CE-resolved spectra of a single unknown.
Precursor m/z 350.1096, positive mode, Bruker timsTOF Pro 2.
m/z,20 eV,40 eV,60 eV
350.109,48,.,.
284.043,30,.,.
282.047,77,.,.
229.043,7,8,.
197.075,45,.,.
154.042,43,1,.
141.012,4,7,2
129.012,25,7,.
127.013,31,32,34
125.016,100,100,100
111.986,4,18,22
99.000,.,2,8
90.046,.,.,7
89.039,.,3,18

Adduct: [M+H]+
Fragments: 282.047 C12H13ClN3OS+; 197.075 C9H13N2OS+; 154.042 C8H9ClN+; 125.016 C7H6Cl+; 111.986 C4H2NOS+; 89.039 C7H5+
Formula: C17H20ClN3OS
Smiles: NCc1nc(C(=O)N(Cc2ccccc2Cl)C2CCCC2)cs1
